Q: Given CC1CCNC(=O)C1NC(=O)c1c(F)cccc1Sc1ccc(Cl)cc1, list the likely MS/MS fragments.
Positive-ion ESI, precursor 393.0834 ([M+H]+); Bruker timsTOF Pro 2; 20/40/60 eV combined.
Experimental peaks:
393.0841	20	C19H19ClFN2O2S+
375.0736	18	C19H17ClFN2OS+
264.9893	100	C13H7ClFOS+
244.9831	18
230.0205	11
216.9882	29
202.0257	10
182.0194	19
173.0162	16
112.0763	10	C6H10NO+
